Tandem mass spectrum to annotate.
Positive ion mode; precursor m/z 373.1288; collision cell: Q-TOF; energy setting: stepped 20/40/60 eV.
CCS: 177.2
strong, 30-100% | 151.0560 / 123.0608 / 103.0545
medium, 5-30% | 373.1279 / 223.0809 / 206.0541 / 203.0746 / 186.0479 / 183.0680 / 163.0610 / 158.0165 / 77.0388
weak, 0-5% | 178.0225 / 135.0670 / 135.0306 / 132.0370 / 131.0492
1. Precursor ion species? [M+H]+
2. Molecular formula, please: C16H16F4N4O2
3. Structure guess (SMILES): CCn1ncc(NC(=O)NC2CCOc3c(F)cccc32)c1C(F)(F)F
4. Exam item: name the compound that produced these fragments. 3-[1-ethyl-5-(trifluoromethyl)-1H-pyrazol-4-yl]-1-[(4S)-8-fluoro-3,4-dihydro-2H-1-benzopyran-4-yl]urea
